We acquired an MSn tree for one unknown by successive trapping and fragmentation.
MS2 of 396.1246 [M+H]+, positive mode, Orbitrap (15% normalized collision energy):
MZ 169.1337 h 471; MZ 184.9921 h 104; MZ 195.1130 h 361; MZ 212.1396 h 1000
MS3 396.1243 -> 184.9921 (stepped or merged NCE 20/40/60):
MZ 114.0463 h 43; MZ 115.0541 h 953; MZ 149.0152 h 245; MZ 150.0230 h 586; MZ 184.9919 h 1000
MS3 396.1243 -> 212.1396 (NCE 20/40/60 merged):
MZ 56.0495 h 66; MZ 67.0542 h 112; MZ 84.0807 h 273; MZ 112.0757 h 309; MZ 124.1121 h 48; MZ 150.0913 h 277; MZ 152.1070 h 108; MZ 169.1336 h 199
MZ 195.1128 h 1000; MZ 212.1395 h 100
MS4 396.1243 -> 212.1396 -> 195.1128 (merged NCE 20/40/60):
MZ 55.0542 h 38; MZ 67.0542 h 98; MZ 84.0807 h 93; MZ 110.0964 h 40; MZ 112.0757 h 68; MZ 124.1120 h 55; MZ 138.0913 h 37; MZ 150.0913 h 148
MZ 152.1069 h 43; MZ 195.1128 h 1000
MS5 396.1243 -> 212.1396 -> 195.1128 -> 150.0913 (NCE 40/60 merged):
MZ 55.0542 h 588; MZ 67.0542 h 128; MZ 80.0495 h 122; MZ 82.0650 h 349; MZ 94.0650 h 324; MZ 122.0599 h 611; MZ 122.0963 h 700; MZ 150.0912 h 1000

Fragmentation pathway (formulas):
C19H24Cl2N3O2+ -(C10H17N3O2)-> C9H7Cl2+
C19H24Cl2N3O2+ -(C9H6Cl2)-> C10H18N3O2+ -(H3N)-> C10H15N2O2+ -(CH3NO)-> C9H12NO+
formula: C19H23Cl2N3O2
smiles: O=C1CC(C2CCCCN2C(=O)NC2CCc3c2ccc(Cl)c3Cl)CN1
